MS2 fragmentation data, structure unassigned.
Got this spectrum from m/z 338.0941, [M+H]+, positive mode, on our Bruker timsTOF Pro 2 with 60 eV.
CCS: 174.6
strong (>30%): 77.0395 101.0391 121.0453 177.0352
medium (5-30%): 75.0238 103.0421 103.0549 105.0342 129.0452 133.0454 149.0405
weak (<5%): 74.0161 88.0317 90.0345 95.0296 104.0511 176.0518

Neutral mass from [M+H]+: 338.0941 - 1.0073 = 337.0868 Da.
85 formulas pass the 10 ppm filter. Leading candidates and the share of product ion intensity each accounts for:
C18H12FN3O3 +1.6 ppm, 100%
C15H13F2N3O4 -1.7 ppm, 100%
C16H14F3N3S +2.3 ppm, 100%
The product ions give C18H12FN3O3 and C15H13F2N3O4 the same support; formula: C18H12FN3O3 (+1.6 ppm, RDBE 14).
Main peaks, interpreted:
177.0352 C10H6FO2+, loss of C8H7N3O
149.0405 C9H6FO+, loss of C9H7N3O2
133.0454 C9H6F+, loss of C9H7N3O3
121.0453 C8H6F+, loss of C10H7N3O3
101.0391 C8H5+, loss of C10H8FN3O3
Interpreted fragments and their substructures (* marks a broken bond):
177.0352 *C(=O)c1oc2ccc(F)cc2c1C
149.0405 *c1oc2ccc(F)cc2c1C
Pretty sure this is Cc1c(C(=O)Nc2nonc2-c2ccccc2)oc2ccc(F)cc12 - formula checks out as C18H12FN3O3.
